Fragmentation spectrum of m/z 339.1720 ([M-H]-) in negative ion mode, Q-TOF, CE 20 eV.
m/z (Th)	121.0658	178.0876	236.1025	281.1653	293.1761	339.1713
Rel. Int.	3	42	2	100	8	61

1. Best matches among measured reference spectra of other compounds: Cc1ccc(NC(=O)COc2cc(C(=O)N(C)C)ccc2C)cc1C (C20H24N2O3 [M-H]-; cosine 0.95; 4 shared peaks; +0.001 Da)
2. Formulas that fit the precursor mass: C13H24N8OS (-0.3 ppm), C20H24N2O3 (+1.7 ppm), C20H27ClF2 (+6.9 ppm), C17H28N2O3S (-8.2 ppm), C16H20N8O (+9.6 ppm); 40 CHNOPSFCl formulas within 10 ppm
3. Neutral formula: C20H24N2O3
4. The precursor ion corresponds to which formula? C20H23N2O3-
5. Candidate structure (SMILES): CCN(C)C(=O)c1cccc(OCC(=O)Nc2cc(C)cc(C)c2)c1
